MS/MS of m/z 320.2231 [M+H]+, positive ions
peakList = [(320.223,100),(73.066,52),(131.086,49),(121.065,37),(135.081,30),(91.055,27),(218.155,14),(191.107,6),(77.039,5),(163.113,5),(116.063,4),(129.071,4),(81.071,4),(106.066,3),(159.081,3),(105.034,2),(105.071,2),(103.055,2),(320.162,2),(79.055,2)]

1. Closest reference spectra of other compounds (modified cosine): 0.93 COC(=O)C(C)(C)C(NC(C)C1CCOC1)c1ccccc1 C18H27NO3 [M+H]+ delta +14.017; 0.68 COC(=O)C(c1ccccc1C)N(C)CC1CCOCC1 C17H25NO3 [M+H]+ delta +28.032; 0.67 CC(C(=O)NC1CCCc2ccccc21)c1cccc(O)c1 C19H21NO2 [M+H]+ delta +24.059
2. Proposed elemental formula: C19H29NO3
3. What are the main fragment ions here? 131.086 C10H11+; 121.065 C8H9O+; 73.066 C4H9O+
4. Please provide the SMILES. COC(=O)C(C)(C)C(NC1CCC(OC)CC1)c1ccccc1
5. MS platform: Bruker timsTOF Pro 2
6. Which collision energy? 20/40/60 eV combined
7. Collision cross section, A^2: 175.8
